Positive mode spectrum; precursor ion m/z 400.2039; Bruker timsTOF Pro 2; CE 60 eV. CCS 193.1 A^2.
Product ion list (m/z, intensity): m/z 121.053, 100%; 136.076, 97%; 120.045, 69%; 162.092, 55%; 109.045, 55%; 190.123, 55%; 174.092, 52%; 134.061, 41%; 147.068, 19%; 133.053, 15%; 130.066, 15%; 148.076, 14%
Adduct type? [M+H]+
What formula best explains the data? C22H26FN3O3
Write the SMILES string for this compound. COc1ccccc1N1CCC(NC(=O)CNC(=O)Cc2cccc(F)c2)CC1
Can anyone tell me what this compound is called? 2-(3-fluorophenyl)-N-({[1-(2-methoxyphenyl)piperidin-4-yl]carbamoyl}methyl)acetamide
